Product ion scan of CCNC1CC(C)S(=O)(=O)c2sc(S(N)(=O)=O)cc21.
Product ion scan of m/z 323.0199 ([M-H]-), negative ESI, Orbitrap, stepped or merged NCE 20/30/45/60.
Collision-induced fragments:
Dominant, over 30% | 77.965 323.018
Intermediate, 5 to 30% | 80.980 244.046
Minor, up to 5% | 63.962 95.991 154.033
